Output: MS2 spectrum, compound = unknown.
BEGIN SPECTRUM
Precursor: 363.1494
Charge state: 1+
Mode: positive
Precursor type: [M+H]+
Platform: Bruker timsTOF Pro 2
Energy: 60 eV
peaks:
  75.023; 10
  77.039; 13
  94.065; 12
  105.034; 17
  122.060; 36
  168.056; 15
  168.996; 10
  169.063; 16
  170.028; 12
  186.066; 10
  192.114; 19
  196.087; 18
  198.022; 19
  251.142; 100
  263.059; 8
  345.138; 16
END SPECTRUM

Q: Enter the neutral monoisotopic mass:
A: 362.1413
Q: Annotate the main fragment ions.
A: 198.022 C8H8NO3S+; 196.087 C12H10N3+; 192.114 C10H14N3O+; 122.060 C7H8NO+; 105.034 C7H5O+
Q: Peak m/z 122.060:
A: C7H8NO+
Q: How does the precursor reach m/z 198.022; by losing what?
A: C9H15N3
Q: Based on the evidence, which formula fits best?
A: C17H22N4O3S
Q: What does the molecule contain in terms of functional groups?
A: amide, sulfonamide, benzene ring, pyrazole
Q: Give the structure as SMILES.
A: CNS(=O)(=O)c1cccc(C(=O)Nc2cc(C3CCCCC3)[nH]n2)c1
